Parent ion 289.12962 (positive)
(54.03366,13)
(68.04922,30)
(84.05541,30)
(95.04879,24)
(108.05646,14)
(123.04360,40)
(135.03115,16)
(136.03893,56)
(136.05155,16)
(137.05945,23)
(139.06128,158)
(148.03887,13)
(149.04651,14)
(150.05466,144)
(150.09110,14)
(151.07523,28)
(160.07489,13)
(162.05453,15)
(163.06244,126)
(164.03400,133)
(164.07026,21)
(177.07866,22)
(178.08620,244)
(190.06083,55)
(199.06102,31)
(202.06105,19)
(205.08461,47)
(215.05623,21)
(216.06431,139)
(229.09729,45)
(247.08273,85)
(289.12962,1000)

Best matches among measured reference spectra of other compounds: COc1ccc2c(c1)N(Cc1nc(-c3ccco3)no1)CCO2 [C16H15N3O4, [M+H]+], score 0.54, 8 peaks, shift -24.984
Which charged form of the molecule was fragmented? [M+H]+
Best-fit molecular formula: C14H16N4O3
What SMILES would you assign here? COc1ccc2c(c1)N(C(=O)c1cnnn1C)CC(C)O2
Which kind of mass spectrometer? Orbitrap ID-X
Energy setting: merged NCE 20/45/60
